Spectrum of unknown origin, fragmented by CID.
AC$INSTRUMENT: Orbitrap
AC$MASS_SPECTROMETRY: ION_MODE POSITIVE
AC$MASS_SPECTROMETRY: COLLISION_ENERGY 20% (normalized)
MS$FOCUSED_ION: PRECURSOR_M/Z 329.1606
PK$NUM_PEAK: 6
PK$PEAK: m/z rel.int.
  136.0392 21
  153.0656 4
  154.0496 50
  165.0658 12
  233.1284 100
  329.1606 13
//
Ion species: [M+H]+. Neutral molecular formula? C17H20N4O3. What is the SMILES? Cn1cccc(C(=O)N2CCC(COc3ncccn3)CC2)c1=O.
